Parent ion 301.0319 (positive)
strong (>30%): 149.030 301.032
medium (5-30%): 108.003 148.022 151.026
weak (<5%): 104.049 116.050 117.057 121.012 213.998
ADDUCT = [M+H]+
CANDIDATE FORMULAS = C11H10ClFN4OS (-0.5 ppm), C11H12N2O4S2 (+2.6 ppm), C14H11F3S2 (-2.7 ppm), C10H17ClO4S2 (-3.5 ppm), C7H9F5O7 (-7.4 ppm); 72 CHNOPSFCl formulas within 10 ppm
FORMULA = C11H12N2O4S2
FRAGMENTS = 149.030 C8H7NS+; 148.022 C8H6NS+
SMILES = c12ccc(S(=O)(=O)N(C)CC(=O)O)cc1sc(C)n2
INSTRUMENT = Bruker timsTOF Pro 2
COLLISION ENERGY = stepped 20/40/60 eV
CCS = 165.5
